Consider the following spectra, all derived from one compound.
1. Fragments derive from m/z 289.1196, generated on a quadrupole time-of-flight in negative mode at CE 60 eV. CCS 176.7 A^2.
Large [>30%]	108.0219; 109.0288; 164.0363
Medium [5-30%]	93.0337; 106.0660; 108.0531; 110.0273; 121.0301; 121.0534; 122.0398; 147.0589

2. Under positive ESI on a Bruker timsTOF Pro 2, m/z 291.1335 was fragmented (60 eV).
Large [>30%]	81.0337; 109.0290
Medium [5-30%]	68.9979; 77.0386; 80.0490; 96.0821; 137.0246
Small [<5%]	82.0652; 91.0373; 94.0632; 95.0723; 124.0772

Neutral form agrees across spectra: 290.1269 from 289.1196 as [M-H]-; 290.1262 from 291.1335 as [M+H]+.
Proposed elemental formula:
C15H18N2O4
Determine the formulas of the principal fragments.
from the [M+H]+ precursor, 137.0246 C7H5O3+; 109.0290 C6H5O2+; 81.0337 C5H5O+; 80.0490 C5H6N+; 77.0386 C6H5+
Please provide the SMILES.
Cc1noc(C)c1C(C)CNC(=O)c1cc(O)cc(O)c1
